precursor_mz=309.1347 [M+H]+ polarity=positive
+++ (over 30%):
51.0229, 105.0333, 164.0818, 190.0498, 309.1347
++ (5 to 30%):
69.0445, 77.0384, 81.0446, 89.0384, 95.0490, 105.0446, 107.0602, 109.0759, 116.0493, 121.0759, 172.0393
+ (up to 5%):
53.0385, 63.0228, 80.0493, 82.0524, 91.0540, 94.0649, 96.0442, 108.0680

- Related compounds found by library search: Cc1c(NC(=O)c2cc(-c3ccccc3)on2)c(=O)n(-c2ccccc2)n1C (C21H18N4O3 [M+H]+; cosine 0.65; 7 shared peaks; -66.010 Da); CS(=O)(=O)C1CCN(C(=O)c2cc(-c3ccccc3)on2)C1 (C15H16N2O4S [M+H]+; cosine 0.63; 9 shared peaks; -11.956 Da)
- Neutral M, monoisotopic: 308.1273
- Neutral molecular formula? C17H16N4O2
- Molecular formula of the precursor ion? C17H17N4O2+
- Informative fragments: 77.0384 = phenyl
- Structure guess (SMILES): O=C(c1cc(-c2ccccc2)on1)N1CC(Cn2ccnc2)C1
- Name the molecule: 3-{3-[(1H-imidazol-1-yl)methyl]azetidine-1-carbonyl}-5-phenyl-1,2-oxazole
- Instrument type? Orbitrap ID-X, MSn scans merged into one pseudo-MS2
- CE: stepped or merged NCE 20/40/45/60
